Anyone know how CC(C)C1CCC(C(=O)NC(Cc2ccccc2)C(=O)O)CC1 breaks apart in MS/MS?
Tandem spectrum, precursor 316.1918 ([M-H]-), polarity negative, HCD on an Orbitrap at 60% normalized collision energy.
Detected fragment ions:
+, ≤ 5 % | 270.1865 [C18H24NO-] 103.0550 [C8H7-] 148.1134 [C10H14N-]
++, 5–30 % | 72.0087 [C2H2NO2-] 164.0716 [C9H10NO2-] 118.0660 [C8H8N-] 166.1235 [C10H16NO-]
+++, > 30 % | 91.0550 [C7H7-] 41.9981 [CNO-] 147.0450 [C9H7O2-] 168.1393 [C10H18NO-]
